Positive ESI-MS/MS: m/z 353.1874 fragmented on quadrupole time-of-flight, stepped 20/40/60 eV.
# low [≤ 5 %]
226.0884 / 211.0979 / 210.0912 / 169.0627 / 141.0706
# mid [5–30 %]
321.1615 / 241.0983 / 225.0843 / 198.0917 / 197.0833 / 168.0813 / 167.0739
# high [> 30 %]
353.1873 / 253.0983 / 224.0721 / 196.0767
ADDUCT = [M+H]+
FORMULA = C21H24N2O3
SMILES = COC1(CCNC(=O)c2cncc(-c3ccc4c(c3)CCO4)c2)CCC1
